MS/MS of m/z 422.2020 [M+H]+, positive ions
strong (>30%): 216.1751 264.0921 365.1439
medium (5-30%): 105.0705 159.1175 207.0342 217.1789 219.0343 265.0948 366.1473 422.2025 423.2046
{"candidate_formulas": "C19H30ClF2N3O3 (+0.8 ppm), C23H27N5OS (+2.6 ppm), C14H28ClF4N7O (-7.8 ppm); 118 CHNOPSFCl formulas within 10 ppm", "formula": "C23H27N5OS", "fragments": "365.1439 C20H21N4OS+; 264.0921 C11H14N5OS+; 219.0343 C9H7N4OS+; 216.1751 C15H22N+; 207.0342 C8H7N4OS+; 159.1175 C12H15+; 105.0705 C8H9+", "smiles": "CCN(Cc1nnc2n(C)c(=O)c3sccc3n12)C(Cc1ccc(C)cc1)C1CC1", "instrument": "Bruker timsTOF Pro 2", "collision_energy": "20 eV", "ccs": "197.0"}
